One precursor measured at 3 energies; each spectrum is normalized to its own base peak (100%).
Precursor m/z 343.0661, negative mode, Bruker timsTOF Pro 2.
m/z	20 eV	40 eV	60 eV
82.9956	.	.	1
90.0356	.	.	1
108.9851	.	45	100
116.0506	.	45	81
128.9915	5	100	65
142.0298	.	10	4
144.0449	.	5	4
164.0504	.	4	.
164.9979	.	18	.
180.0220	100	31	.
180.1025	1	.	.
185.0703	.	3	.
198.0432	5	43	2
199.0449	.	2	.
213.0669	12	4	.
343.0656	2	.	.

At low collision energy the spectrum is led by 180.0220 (C9H7ClNO-); at high energy, 108.9851 (C6H2Cl-) takes over.
adduct: [M-H]-
fragments: 213.0669 C12H9N2O2-; 198.0432 C11H6N2O2-; 180.0220 C9H7ClNO-; 164.9979 C8H4ClNO-; 128.9915 C6H3ClF-; 116.0506 C8H6N-; 108.9851 C6H2Cl-
formula: C18H14ClFN2O2
smiles: C#Cc1cccc(NC(=O)CN(C)C(=O)c2ccc(Cl)cc2F)c1
name: 2-[1-(4-chloro-2-fluorophenyl)-N-methylformamido]-N-(3-ethynylphenyl)acetamide
